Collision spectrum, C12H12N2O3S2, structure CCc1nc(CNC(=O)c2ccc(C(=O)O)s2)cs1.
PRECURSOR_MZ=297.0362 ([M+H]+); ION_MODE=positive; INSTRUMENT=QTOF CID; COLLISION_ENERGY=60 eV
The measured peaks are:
(70.9958 928); (82.9957 365) C4H3S+; (110.9905 1000) C5H3OS+; (126.0381 177) C6H8NS+; (154.9803 428) C6H3O3S+
Collision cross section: 168.3
